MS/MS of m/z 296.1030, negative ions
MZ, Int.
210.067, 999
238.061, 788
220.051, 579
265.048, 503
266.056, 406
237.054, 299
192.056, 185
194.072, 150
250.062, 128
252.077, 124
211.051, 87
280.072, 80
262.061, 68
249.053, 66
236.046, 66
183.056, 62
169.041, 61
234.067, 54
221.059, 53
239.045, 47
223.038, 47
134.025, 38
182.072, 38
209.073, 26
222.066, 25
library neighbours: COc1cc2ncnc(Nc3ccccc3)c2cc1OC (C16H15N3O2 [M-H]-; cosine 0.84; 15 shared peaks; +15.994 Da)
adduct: [M-H]-
neutral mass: 297.1113
formula: C16H15N3O3
class: Diazanaphthalenes / Benzodiazines
smiles: COc1cc2ncnc(Nc3cccc(O)c3)c2cc1OC
name: whi-p180
instrument: Orbitrap ID-X
collision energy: 60% (normalized)
